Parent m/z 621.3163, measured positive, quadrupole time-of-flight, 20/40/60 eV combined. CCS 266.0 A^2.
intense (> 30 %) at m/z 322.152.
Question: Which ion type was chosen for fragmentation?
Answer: [2M+Na]+
Question: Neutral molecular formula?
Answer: C17H21N3O2
Question: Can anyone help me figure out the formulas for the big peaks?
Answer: 322.152 C17H21N3NaO2+
Question: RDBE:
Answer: 9
